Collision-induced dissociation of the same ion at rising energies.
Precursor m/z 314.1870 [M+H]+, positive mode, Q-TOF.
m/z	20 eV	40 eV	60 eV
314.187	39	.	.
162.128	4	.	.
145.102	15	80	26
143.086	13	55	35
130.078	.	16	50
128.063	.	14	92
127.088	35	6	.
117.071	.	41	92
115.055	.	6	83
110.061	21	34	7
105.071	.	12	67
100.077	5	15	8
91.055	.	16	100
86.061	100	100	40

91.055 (C7H7+) becomes the base peak at high energy, while 86.061 (C4H8NO+) holds that role at low energy.
Q: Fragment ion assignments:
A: 145.102 C11H13+; 143.086 C11H11+; 130.078 C10H10+; 128.063 C10H8+; 127.088 C6H11N2O+; 117.071 C9H9+; 115.055 C9H7+; 110.061 C6H8NO+
Q: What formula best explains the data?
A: C18H23N3O2
Q: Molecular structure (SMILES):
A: CCc1onc(C)c1NC(=O)NCC1(C)Cc2ccccc2C1
